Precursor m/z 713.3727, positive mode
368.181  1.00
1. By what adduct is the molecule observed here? [2M+Na]+
2. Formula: C16H23N7O2
3. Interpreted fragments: 368.181 C16H23N7NaO2+
4. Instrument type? Bruker timsTOF Pro 2
5. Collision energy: 40 eV
6. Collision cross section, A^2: 257.1
